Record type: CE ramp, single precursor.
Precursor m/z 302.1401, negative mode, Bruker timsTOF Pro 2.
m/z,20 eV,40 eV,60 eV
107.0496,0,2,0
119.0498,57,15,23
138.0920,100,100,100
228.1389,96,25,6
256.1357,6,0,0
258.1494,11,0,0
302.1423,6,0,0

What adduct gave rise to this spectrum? [M-H]-
Label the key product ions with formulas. 258.1494 C16H20NO2-, 228.1389 C15H18NO-, 138.0920 C8H12NO-, 119.0498 C8H7O-
Which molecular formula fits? C17H21NO4
Identify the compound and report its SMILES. COc1ccc(CNC(=O)C2C3CCCCC32)cc1C(=O)O
